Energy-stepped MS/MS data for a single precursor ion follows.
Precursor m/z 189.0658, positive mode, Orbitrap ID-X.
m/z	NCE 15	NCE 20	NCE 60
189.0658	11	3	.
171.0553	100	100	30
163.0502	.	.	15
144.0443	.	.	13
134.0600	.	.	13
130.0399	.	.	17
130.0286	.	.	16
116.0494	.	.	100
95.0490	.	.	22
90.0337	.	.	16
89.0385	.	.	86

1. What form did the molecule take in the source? [M+H]+
2. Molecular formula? C10H8N2O2
3. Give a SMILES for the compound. O=C(O)c1ccccc1-n1cccn1
4. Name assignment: 2-(1H-pyrazol-1-yl)benzoic acid
